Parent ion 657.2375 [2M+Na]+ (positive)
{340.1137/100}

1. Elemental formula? C15H18F3NO3
2. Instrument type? Bruker timsTOF Pro 2
3. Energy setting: stepped 20/40/60 eV
4. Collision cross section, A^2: 250.3
